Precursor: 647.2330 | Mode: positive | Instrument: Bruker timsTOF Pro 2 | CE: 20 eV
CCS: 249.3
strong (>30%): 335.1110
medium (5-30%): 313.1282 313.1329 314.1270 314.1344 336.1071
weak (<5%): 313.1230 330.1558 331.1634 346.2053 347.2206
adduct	[2M+Na]+
formula	C16H16N4O3
